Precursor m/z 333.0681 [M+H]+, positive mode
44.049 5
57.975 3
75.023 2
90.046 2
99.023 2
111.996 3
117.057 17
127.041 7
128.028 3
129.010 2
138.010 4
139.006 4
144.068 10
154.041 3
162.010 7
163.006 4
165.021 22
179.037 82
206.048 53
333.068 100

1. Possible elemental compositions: C14H13ClN6S (-0.8 ppm), C12H15ClFN4O2P (+0.9 ppm), C10H12N4O9 (+1.2 ppm), C12H22Cl2O4S (-2.3 ppm); 55 CHNOPSFCl formulas within 5 ppm
2. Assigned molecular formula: C14H13ClN6S
3. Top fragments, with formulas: 206.048 C10H9ClN3+; 165.021 C8H6ClN2+; 44.049 C2H6N+
4. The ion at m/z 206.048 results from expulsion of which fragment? C4H5N3S
5. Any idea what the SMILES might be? Clc1ccc2ncnc(N3CCN(c4cnsn4)CC3)c2c1
6. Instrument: Orbitrap ID-X, MSn scans merged into one pseudo-MS2
7. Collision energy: merged NCE 20/40/60
